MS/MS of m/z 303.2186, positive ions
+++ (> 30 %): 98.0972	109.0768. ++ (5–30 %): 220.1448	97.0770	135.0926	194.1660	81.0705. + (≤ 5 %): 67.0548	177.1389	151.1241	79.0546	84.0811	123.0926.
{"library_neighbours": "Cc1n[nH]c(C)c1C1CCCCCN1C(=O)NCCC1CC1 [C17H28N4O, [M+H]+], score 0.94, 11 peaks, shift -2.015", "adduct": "[M+H]+", "neutral_mass": "302.2107", "formula": "C17H26N4O", "fragments": "220.1448 C12H18N3O+; 135.0926 C8H11N2+; 109.0768 C6H9N2+; 98.0972 C6H12N+; 97.0770 C5H9N2+", "smiles": "Cc1n[nH]c(C)c1C1CCCCCN1C(=O)NC1CC=CC1", "instrument": "Bruker timsTOF Pro 2", "collision_energy": "40 eV", "ccs": "179.6"}
